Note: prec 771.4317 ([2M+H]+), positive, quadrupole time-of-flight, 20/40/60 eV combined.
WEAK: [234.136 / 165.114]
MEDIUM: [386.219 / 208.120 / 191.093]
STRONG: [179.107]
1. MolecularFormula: C20H27N5O3
2. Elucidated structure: COc1ccc(C(C)NC(=O)N2CCN(c3ncccn3)CC2)c(C)c1OC
